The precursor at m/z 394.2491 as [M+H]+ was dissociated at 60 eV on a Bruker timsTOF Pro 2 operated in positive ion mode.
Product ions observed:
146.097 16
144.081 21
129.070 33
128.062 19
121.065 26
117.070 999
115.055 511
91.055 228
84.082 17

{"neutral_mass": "393.2416", "formula": "C24H31N3O2", "fragments": "117.070 C9H9+; 115.055 C9H7+; 91.055 C7H7+", "diagnostic_ions": "91.055 = benzyl/tropylium", "name": "2-(2-methoxyphenyl)-1-(4-{[(1,2,3,4-tetrahydroisoquinolin-5-yl)methyl]amino}piperidin-1-yl)ethan-1-one", "smiles": "COc1ccccc1CC(=O)N1CCC(NCc2cccc3c2CCNC3)CC1"}
